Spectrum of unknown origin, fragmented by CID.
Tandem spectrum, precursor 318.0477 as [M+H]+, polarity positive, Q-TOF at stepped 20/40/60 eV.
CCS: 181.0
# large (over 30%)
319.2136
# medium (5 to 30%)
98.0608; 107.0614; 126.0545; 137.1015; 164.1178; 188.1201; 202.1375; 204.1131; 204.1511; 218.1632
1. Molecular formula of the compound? C12H15NO5S2
2. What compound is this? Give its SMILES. C1C(N(CC)C(=O)c2ccc(C(=O)O)s2)CCS1(=O)=O
3. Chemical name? 5-[(1,1-dioxo-1lambda6-thiolan-3-yl)(ethyl)carbamoyl]thiophene-2-carboxylic acid
